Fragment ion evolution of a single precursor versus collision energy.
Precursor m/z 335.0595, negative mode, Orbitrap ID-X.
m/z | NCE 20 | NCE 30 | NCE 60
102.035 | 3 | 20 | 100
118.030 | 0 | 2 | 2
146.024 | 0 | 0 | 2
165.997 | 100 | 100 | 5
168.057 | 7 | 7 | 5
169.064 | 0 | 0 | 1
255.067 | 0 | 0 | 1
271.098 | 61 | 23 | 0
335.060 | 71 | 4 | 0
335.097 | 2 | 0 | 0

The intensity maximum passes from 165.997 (C7H4NO2S-) at low energy to 102.035 (C7H4N-) at high energy.
How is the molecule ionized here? [M-H]-
Fragment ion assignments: 165.997 C7H4NO2S-; 102.035 C7H4N-
Neutral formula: C17H12N4O2S
State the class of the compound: Benzene and substituted derivatives / Sulfanilides
Proposed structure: Cc1ccc(NS(=O)(=O)c2cccc(C#N)c2)c2[nH]cc(C#N)c12
